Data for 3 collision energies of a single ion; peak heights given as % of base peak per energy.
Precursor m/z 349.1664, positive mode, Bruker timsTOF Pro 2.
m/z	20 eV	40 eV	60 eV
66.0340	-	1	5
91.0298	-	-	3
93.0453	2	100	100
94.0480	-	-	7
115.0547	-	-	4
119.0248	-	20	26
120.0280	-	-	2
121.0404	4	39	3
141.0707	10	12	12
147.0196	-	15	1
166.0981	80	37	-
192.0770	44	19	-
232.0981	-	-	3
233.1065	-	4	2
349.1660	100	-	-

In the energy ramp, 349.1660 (C20H21N4O2+) starts as the base peak and 93.0453 (C5H5N2+) ends as it.
adduct: [M+H]+
fragments: 192.0770 C9H10N3O2+, 166.0981 C8H12N3O+, 147.0196 C7H3N2O2+, 141.0707 C11H9+, 121.0404 C6H5N2O+, 119.0248 C6H3N2O+, 93.0453 C5H5N2+
formula: C20H20N4O2
smiles: CN(C)C(=O)c1cc(NC(=O)NCc2ccc3ccccc3c2)ccn1
name: N,N-dimethyl-4-({[(naphthalen-2-yl)methyl]carbamoyl}amino)pyridine-2-carboxamide
